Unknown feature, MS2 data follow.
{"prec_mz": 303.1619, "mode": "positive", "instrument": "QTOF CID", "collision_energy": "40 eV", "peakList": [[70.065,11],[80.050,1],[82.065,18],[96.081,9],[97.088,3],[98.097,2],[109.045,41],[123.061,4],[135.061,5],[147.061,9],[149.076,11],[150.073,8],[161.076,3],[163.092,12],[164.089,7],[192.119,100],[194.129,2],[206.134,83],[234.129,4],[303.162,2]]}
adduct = [M+H]+
neutral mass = 302.1543
precursor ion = C16H20FN4O+
fragments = 206.134 C13H17FN+; 192.119 C12H15FN+; 163.092 C11H12F+; 149.076 C10H10F+; 109.045 C7H6F+; 96.081 C6H10N+; 82.065 C5H8N+; 70.065 C4H8N+
diagnostic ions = 109.045 = fluorobenzyl
formula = C16H19FN4O
rdbe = 9
groups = amide, benzene ring, piperidine, aryl fluoride
smiles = O=C(Cn1cncn1)N1CCC(Cc2ccc(F)cc2)CC1
